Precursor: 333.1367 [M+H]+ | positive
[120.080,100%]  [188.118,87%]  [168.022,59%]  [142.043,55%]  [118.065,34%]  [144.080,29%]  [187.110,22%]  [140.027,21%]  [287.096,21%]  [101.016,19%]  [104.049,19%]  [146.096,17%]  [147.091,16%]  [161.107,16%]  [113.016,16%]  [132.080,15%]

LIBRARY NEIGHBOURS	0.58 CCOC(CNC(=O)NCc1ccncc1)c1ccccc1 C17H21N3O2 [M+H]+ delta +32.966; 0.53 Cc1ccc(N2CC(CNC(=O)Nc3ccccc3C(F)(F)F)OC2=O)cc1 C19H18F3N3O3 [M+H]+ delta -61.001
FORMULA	C16H20N4O2S
FRAGMENTS	287.096 C14H15N4OS+, 168.022 C6H6N3OS+, 144.080 C10H10N+, 142.043 C5H8N3S+, 140.027 C5H6N3S+, 120.080 C8H10N+, 118.065 C8H8N+, 101.016 C3H5N2S+
RDBE	9
GROUPS	ester; aniline nitrogen; benzene ring; piperazine; thiazole
SMILES	CCOC(=O)c1sc(N2CCN(c3ccccc3)CC2)nc1N
INSTRUMENT	Orbitrap ID-X
COLLISION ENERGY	NCE 60
